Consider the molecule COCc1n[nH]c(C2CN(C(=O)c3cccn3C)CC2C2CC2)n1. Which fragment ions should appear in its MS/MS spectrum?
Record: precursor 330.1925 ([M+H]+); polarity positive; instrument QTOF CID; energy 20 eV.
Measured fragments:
**intense (> 30 %)** 249.135; 108.045; 330.193; 217.109
**moderate (5–30 %)** 220.109; 188.083
**faint (≤ 5 %)** 174.104; 192.114; 298.167
